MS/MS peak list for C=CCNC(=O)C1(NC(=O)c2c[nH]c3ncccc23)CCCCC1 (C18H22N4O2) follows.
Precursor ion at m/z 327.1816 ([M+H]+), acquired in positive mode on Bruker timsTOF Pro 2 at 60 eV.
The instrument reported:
(117.045 18) = C7H5N2+; (118.052 9) = C7H6N2+; (119.061 31) = C7H7N2+; (132.069 5) = C8H8N2+; (145.040 100) = C8H5N2O+; (196.087 4) = C12H10N3+;
(197.071 7) = C12H9N2O+; (225.105 7) = C14H13N2O+
Collision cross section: 189.1
